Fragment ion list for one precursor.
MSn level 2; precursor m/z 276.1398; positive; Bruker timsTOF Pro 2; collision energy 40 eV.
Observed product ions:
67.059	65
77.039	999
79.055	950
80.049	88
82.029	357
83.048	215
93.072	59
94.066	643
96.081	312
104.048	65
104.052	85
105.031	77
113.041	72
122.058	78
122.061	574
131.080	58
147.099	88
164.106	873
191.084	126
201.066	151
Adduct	[M+H-H2O]+
Fragments	164.106 C10H14NO+, 96.081 C6H10N+, 82.029 C4H4NO+, 79.055 C6H7+, 77.039 C6H5+
Formula	C16H20FNO3
Rdbe	7
Smiles	O=C(CCCOc1ccccc1F)N1CC(O)C2(CC2)C1
